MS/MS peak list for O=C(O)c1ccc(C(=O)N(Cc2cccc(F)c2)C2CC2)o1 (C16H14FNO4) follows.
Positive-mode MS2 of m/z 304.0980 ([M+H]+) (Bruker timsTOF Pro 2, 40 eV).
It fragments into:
83.0293 (I=7)
95.0123 (I=2)
109.0451 (I=100)
139.0032 (I=10)
Ion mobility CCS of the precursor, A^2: 167.2
